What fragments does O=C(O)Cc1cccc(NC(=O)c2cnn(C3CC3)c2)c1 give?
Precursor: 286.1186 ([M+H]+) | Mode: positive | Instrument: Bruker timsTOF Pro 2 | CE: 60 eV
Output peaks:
Intense [over 30%]: 77.039 95.025 104.050 132.045 135.056 | Moderate [5 to 30%]: 78.036 | Faint [up to 5%]: 80.050 89.039 102.034 106.029 106.066 198.067
Ion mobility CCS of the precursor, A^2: 169.1
